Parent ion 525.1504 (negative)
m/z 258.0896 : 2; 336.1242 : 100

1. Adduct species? [M-H]-
2. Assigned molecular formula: C31H22N6OS
3. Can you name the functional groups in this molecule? benzene ring; pyridine; pyrazole; thiazole; pyrimidine
4. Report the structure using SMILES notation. Cc1nc2ccc(-c3c(Nc4ccccn4)[nH]c4c(-c5ccccc5)c(-c5ccccc5)nn4c3=O)cc2s1
5. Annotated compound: MAT2A inhibitor
6. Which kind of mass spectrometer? Orbitrap ID-X
7. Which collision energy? 45% (normalized)
